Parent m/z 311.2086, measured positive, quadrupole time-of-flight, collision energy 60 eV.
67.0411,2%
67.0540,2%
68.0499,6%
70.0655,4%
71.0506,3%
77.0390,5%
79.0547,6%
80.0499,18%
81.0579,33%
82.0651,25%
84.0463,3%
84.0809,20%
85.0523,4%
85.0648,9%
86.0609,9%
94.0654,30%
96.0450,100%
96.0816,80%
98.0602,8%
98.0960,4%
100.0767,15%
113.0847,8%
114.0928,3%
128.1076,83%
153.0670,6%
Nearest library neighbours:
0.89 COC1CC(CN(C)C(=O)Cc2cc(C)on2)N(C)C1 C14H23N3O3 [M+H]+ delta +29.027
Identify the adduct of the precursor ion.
[M+H]+
Formula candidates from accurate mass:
C15H26N4O3 (+2.7 ppm), C13H28F2N4S (+3.4 ppm), C9H27N8O2P (+6.0 ppm), C15H26F4N2 (-6.1 ppm), C12H30N4O3S (-8.2 ppm); 13 CHNOPSFCl formulas within 10 ppm
What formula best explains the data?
C15H26N4O3
Which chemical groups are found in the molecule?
methoxy; tertiary amine; pyrrolidine; pyrimidine
Proposed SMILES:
COC1CC(CN(C)Cc2cn(C)c(=O)n(C)c2=O)N(C)C1
